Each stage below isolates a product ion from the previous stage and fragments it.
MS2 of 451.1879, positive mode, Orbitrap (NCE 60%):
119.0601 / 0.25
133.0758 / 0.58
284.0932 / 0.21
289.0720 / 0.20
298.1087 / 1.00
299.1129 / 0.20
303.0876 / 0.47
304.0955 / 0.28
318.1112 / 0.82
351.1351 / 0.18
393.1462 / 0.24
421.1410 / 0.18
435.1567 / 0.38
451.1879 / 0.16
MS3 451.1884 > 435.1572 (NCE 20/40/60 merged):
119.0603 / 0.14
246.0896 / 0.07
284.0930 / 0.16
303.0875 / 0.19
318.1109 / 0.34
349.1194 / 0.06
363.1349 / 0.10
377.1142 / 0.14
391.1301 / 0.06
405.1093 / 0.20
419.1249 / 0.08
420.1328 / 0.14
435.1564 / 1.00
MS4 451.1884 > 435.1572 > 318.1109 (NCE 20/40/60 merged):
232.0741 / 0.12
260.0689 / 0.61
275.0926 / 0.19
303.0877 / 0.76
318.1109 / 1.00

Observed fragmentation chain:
C26H23N6O2+ -(CH4)-> C25H19N6O2+ -(C7H5N2)-> C18H14N4O2+
ADDUCT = [M+H]+
FORMULA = C26H22N6O2
NAME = 1-(3,5-dimethoxyphenyl)-3-(1-methyl-1H-benzimidazol-2-yl)-1H-pyrrolo[2,3-b]quinoxalin-2-amine
SMILES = COc1cc(OC)cc(-n2c(N)c(-c3nc4ccccc4n3C)c3nc4ccccc4nc32)c1
